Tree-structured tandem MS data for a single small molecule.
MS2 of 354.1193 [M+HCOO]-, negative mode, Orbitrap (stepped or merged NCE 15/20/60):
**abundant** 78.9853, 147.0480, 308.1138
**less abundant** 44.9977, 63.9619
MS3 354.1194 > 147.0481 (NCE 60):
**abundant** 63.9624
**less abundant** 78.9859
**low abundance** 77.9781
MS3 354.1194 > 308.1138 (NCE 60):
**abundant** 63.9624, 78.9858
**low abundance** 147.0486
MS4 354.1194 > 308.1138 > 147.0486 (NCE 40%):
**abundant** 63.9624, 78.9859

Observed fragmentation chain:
C14H22F2NO5S- -(C8H11F2NO3)-> C6H11O2S-
C14H22F2NO5S- -(CH2O2)-> C13H20F2NO3S- -(C7H9F2NO)-> C6H11O2S-
Which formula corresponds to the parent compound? C13H21F2NO3S
Can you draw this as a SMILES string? C1CC(F)(F)CCC1NC(=O)CS(=O)(=O)C1CCCC1
